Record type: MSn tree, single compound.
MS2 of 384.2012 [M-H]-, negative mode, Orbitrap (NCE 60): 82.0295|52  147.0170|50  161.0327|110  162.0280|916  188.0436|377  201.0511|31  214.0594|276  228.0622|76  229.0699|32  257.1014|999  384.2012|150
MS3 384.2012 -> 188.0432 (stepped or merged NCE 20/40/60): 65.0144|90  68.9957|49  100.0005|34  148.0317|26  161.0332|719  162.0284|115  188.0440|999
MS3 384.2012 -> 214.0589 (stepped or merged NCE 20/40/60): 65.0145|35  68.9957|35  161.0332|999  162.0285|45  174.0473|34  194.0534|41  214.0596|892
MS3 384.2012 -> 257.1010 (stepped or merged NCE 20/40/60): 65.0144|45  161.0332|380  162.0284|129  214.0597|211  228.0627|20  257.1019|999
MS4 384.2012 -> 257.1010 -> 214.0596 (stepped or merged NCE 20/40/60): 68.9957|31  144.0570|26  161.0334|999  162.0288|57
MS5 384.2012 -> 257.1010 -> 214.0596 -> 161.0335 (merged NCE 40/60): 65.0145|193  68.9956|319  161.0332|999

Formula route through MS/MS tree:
C18H25F3N5O- -(C11H20N2O)-> C7H5F3N3-
C18H25F3N5O- -(C9H18N2O)-> C9H7F3N3-
C18H25F3N5O- -(C7H13NO)-> C11H12F3N4- -(C2H5N)-> C9H7F3N3- -(C3H3N)-> C6H4F3N2-
1. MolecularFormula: C18H26F3N5O
2. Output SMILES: O=C(CN1CCC(Nc2cc(C(F)(F)F)ncn2)CC1)N1CCCCCC1
